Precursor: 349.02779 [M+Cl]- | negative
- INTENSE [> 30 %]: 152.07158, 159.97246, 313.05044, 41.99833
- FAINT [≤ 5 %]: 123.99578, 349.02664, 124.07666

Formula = C14H16Cl2N2O2
Precursor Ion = C14H16Cl3N2O2-
Fragments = 313.05044 C14H15Cl2N2O2-; 159.97246 C6H4Cl2N-; 152.07158 C8H10NO2-
Groups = amide, benzene ring, aryl chloride
Smiles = NC(=O)C1CCCCC1C(=O)Nc1ccc(Cl)c(Cl)c1
Name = Lu AF21934
Instrument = Orbitrap ID-X, MSn scans merged into one pseudo-MS2
Collision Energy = NCE 15/20/40/60 merged
